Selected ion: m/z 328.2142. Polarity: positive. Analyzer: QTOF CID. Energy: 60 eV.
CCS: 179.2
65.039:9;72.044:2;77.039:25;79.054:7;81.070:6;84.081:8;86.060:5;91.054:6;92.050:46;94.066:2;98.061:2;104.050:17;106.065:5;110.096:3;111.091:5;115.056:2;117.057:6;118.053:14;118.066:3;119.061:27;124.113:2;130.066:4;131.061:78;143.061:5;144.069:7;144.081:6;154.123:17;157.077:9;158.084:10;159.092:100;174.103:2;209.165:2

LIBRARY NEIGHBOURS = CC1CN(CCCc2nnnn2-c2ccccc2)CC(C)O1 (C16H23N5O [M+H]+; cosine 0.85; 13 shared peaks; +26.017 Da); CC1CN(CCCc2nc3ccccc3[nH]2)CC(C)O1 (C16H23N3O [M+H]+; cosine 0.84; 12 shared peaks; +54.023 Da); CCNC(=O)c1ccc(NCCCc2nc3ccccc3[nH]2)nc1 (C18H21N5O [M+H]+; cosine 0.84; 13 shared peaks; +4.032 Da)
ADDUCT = [M+H]+
FORMULA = C18H25N5O
FRAGMENTS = 154.123 C9H16NO+, 92.050 C6H6N+, 91.054 C7H7+, 84.081 C5H10N+, 81.070 C6H9+, 79.054 C6H7+, 77.039 C6H5+, 65.039 C5H5+
SMILES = c1ccc(-n2nnnc2CCCN2CCOC3CCCCC32)cc1
